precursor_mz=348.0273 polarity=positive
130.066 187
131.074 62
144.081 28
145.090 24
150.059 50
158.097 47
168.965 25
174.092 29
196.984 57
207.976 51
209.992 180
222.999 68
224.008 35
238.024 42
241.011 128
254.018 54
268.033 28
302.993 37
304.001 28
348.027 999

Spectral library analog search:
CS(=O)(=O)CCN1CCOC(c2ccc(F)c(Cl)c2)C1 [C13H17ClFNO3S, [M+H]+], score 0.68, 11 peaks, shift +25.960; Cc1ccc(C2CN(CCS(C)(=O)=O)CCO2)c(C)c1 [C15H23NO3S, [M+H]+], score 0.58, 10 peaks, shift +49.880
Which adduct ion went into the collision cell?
[M+H]+
Which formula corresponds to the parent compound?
C13H18BrNO3S
Please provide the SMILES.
C1(c2ccc(Br)cc2)CN(CCS(C)(=O)=O)CCO1
What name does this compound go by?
2-(4-bromophenyl)-4-(2-methanesulfonylethyl)morpholine
Which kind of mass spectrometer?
Bruker timsTOF Pro 2
Collision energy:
stepped 20/40/60 eV
CCS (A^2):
174.1
